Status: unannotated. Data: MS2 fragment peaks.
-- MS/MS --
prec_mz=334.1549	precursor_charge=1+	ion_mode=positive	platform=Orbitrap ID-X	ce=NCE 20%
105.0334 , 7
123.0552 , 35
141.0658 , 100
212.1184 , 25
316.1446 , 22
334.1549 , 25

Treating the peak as [M+H]+ leaves a neutral of 334.1549 - 1.0073 = 333.1476 Da.
For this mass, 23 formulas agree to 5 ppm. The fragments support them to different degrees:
C20H19N3O2 -0.3 ppm, 100%
C11H21FN7O2P -0.6 ppm, 100%
C10H17F2N9O2 +0.9 ppm, 100%
C12H23N5O4S +1.6 ppm, 88%
C17H20FN3O3 -3.7 ppm, 88%
Parsimony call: C20H19N3O2 (-0.3 ppm, RDBE 13) beats C10H17F2N9O2, which covers the fragments equally but needs more heteroatom kinds.
Fragment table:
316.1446 C20H18N3O+, loss of water (H2O)
212.1184 C13H14N3+, loss of C7H6O2
123.0552 C6H7N2O+, loss of C14H13NO
105.0334 C7H5O+, loss of C13H15N3O; benzoyl
Q: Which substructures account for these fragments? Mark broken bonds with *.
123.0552 *C(=O)c1cc(C)n(C)n1
105.0334 *C(=O)c1ccccc1
Everything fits Cc1ccc(NC(=O)c2cc(C)n(C)n2)c(C(=O)c2ccccc2)c1, a C20H19N3O2 molecule.
